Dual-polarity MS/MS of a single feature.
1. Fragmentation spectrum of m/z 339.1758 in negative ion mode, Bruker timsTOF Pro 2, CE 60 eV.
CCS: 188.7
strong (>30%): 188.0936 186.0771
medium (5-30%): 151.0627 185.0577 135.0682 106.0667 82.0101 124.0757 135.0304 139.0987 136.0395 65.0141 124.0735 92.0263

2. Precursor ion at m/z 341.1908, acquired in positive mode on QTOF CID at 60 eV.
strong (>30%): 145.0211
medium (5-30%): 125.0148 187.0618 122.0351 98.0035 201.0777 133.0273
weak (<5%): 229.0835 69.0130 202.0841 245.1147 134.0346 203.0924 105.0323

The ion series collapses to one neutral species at 340.1831 from 339.1758 as [M-H]-, 340.1835 from 341.1908 as [M+H]+.
formula: C15H22F2N6O
fragments: from the [M-H]- precursor, 151.0627 C6H7N4O-, 139.0987 C6H11N4-, 106.0667 C7H8N-, 65.0141 C3HN2-
smiles: CC(C)Cn1ncc(C(=O)Nc2nc(C(C)C)nn2C)c1C(F)F
